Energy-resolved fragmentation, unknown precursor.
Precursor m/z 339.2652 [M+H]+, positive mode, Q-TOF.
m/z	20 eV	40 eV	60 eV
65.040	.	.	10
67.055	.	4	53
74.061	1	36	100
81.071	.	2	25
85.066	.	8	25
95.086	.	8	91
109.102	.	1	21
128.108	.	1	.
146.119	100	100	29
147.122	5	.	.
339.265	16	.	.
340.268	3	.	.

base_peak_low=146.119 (C7H16NO2+); base_peak_high=74.061 (C3H8NO+)
FRAGMENTS: 146.119 C7H16NO2+; 109.102 C8H13+; 95.086 C7H11+; 85.066 C5H9O+; 81.071 C6H9+; 74.061 C3H8NO+; 67.055 C5H7+
FORMULA: C19H34N2O3
SMILES: O=C(NC1CCC2(CCCCC2)CC1)N(CCO)C1CCOCC1
